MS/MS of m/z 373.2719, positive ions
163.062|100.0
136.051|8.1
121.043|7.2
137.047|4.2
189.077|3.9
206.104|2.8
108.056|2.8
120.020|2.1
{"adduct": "[M+H]+", "formula": "C20H32N6O", "smiles": "CC(C)C1N(C(=O)Nc2cnc(N3CCNCC3)nc2)CC12CCCCC2", "name": "N-[2-(piperazin-1-yl)pyrimidin-5-yl]-1-(propan-2-yl)-2-azaspiro[3.5]nonane-2-carboxamide", "instrument": "Bruker timsTOF Pro 2", "collision_energy": "60 eV", "ccs": "205.2"}
